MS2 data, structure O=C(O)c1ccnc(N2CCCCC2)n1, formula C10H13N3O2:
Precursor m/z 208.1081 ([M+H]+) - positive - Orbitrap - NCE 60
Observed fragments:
mass/charge: 41.0384; 52.0180; 54.0336; 67.0288; 69.0696; 79.0288; 81.0444; 84.0805; 94.0397; 94.0649; 106.0397; 162.1025
RelativeIntensity: 39; 12; 13; 18; 100; 41; 18; 24; 72; 14; 94; 46
